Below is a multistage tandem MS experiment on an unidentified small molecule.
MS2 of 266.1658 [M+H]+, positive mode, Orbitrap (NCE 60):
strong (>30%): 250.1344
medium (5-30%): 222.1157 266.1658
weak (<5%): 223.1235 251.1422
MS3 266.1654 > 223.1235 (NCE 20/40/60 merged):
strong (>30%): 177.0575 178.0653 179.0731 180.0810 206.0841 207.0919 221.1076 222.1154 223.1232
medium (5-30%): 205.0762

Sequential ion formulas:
C17H20N3+ -(C2H5N)-> C15H15N2+
{"formula": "C17H19N3", "class": "Quinolines and derivatives / Benzoquinolines", "name": "Acridine orange", "smiles": "CN(C)c1ccc2cc3ccc(N(C)C)cc3nc2c1"}
